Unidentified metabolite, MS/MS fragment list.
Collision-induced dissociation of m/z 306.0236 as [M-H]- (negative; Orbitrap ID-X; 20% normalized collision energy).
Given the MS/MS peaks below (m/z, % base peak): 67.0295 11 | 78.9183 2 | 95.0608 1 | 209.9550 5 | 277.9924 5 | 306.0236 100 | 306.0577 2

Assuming [M-H]-, what neutral mass results? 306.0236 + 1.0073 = 307.0309 Da.
Allowing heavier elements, C13H14BrN3O fits at -3.7 ppm (RDBE 8).
Fragment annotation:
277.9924 C11H9BrN3O-, loss of ethylene (C2H4)
209.9550 C8H5BrNO-, loss of C5H8N2
67.0295 C3H3N2-, loss of C10H10BrNO
The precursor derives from N-(4-bromo-3-methylphenyl)-1-ethyl-1H-pyrazole-5-carboxamide (C13H14BrN3O), SMILES CCn1nccc1C(=O)Nc1ccc(Br)c(C)c1.
